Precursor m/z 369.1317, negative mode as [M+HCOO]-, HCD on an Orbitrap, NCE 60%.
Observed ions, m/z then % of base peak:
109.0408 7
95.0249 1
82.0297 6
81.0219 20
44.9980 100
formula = C16H16N6O2
smiles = Cn1cc(-c2cc(CNC(=O)Cn3ncccc3=O)ccn2)cn1
